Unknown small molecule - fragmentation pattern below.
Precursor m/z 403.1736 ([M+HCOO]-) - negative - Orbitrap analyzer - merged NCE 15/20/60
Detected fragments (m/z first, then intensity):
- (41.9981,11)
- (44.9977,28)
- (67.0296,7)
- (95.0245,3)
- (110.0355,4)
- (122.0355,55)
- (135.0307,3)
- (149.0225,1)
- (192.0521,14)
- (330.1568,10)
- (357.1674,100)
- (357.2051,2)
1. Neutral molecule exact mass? 358.1753
2. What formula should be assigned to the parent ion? C18H23N6O5-
3. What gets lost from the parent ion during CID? CH2O2 (formic acid from the adduct) to 357.1674
4. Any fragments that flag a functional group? 41.9981 = cyanate
5. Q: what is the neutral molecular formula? C17H22N6O3
6. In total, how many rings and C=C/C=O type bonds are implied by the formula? 10
7. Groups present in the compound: amide, lactam, pyrazole
8. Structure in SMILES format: O=C(Cn1ncn2nccc2c1=O)NC1CC(=O)N(C2CCCCC2)C1
